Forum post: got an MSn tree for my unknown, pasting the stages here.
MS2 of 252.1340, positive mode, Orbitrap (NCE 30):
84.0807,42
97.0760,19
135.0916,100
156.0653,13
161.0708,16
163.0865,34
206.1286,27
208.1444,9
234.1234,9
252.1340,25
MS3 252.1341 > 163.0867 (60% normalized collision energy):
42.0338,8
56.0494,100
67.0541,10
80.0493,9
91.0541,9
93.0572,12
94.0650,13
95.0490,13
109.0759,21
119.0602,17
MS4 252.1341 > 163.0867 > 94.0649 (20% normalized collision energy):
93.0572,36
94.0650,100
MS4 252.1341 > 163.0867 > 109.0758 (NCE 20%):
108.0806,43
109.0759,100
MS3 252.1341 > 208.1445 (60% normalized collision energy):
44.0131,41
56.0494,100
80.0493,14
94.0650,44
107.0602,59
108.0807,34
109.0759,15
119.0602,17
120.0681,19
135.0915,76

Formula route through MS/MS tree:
C12H18N3O3+ -(C3H7NO2)-> C9H11N2O+ -(C3H3NO)-> C6H8N+
C12H18N3O3+ -(C3H7NO2)-> C9H11N2O+ -(C3H2O)-> C6H9N2+
C12H18N3O3+ -(CO2)-> C11H18N3O+
What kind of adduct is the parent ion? [M+H]+. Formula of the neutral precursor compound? C12H17N3O3. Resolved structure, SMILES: CCN1C(=O)CC(C(=O)O)C1c1cnn(C)c1C.
